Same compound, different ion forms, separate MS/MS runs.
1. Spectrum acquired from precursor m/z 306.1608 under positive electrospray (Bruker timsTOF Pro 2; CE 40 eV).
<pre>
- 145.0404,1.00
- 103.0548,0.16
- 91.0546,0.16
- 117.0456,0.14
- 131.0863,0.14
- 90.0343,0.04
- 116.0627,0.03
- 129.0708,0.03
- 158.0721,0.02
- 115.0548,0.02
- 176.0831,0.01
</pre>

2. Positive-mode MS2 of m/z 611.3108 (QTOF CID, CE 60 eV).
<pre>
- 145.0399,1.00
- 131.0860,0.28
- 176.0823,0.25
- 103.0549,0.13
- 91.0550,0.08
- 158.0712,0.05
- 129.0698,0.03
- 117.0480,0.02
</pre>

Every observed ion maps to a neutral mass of 305.1535 from 306.1608 as [M+H]+; 305.1518 from 611.3108 as [2M+H]+.
Question: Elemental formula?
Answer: C19H19N3O
Question: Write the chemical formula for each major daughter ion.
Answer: from the [M+H]+ precursor, 145.0404 C8H5N2O+, 131.0863 C10H11+, 117.0456 C7H5N2+, 103.0548 C8H7+, 91.0546 C7H7+
Question: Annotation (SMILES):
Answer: CN(CC1(c2ccccc2)CC1)C(=O)c1cccc2cn[nH]c12
